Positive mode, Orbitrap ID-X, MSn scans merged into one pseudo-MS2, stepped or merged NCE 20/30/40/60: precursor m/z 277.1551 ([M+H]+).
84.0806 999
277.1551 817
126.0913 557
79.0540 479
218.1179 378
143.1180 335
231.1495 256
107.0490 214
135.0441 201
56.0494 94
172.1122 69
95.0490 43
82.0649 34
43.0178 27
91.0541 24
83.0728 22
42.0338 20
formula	C15H20N2O3
precursor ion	C15H21N2O3+
fragments	231.1495 C14H19N2O+; 218.1179 C13H16NO2+; 143.1180 C7H15N2O+; 135.0441 C8H7O2+; 126.0913 C7H12NO+; 107.0490 C7H7O+; 84.0806 C5H10N+; 79.0540 C6H7+
neutral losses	CH2O2 (formic acid (or H2O + CO)) to 231.1495
smiles	c1ccc(C(C(=O)O)N2CCCC(NC(C)=O)C2)cc1
